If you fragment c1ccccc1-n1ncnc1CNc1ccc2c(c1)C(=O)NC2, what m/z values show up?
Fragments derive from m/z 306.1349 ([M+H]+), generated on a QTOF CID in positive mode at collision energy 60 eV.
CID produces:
77.040 | 0.56
89.040 | 0.17
91.055 | 0.31
92.052 | 0.14
104.050 | 0.32
106.066 | 0.06
116.050 | 0.16
117.058 | 0.09
118.064 | 0.26
119.062 | 0.30
129.046 | 0.07
131.061 | 0.20
133.053 | 0.28
133.077 | 0.14
143.061 | 0.19
146.072 | 1.00
158.072 | 0.05
160.064 | 0.05
161.072 | 0.49
Ion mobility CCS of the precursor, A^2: 172.1
